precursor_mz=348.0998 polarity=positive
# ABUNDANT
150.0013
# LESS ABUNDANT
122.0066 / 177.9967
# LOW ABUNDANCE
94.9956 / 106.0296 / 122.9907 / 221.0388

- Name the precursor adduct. [M+H]+
- Write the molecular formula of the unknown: C14H16F3N3O2S
- What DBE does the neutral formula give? 7
- 2D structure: CCN(CCNC(=O)c1cnc(-c2ccco2)s1)CC(F)(F)F
- Identified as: N-{2-[ethyl(2,2,2-trifluoroethyl)amino]ethyl}-2-(furan-2-yl)-1,3-thiazole-5-carboxamide
- Which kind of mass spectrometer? Bruker timsTOF Pro 2
- Energy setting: 60 eV
- Collision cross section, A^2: 174.9
